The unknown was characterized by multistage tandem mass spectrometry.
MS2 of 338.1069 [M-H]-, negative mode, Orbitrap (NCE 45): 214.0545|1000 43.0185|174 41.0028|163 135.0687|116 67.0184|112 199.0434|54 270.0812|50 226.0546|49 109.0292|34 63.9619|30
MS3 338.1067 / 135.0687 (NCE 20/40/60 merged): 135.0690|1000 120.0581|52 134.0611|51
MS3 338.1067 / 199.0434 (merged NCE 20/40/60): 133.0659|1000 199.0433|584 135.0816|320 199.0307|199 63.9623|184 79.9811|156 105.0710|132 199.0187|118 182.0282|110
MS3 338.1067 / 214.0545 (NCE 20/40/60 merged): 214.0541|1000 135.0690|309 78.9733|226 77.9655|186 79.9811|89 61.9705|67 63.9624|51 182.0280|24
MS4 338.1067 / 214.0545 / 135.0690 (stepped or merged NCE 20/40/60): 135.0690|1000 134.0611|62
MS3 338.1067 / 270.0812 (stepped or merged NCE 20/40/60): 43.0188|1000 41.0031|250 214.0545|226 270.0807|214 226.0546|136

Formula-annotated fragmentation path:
C16H20NO5S-, minus C7H9NO2 gives C9H11O3S-
C16H20NO5S-, minus C7H8O2 gives C9H12NO3S-
C16H20NO5S-, minus C4H4O gives C12H16NO4S-
{"formula": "C16H21NO5S", "smiles": "COc1cc(C)c(C)cc1S(=O)(=O)NCCC(O)c1ccco1"}
